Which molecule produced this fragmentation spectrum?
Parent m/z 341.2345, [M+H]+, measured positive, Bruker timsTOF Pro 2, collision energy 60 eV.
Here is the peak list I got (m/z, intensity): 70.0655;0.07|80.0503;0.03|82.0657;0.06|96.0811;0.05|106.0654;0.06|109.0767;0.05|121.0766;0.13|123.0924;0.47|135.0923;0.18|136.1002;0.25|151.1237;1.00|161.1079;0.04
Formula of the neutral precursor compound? C20H28N4O. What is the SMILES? CCc1nn(C)c(CC)c1CNc1ccc2c(c1)CCCN2C(C)=O. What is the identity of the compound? 1-(6-{[(3,5-diethyl-1-methyl-1H-pyrazol-4-yl)methyl]amino}-1,2,3,4-tetrahydroquinolin-1-yl)ethan-1-one.
